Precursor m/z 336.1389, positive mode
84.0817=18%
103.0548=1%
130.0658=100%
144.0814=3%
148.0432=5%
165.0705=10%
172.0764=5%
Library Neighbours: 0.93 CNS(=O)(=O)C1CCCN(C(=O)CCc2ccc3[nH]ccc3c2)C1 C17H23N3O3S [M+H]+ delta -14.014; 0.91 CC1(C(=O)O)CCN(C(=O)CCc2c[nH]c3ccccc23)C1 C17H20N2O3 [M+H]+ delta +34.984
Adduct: [M+H]+
Candidate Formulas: C16H21N3O3S (+3.8 ppm), C17H14FN7 (+6.4 ppm), C13H17N7O4 (-7.7 ppm); 57 CHNOPSFCl formulas within 10 ppm
Formula: C16H21N3O3S
Diagnostic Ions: 84.0817 = tetrahydropyridinium (piperidine type)
Rdbe: 8
Groups: amide, sulfonamide, benzene ring, indole, piperidine
Smiles: NS(=O)(=O)C1CCCN(C(=O)CCc2ccc3[nH]ccc3c2)C1
Instrument: Bruker timsTOF Pro 2
Collision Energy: 40 eV
Ccs: 175.4
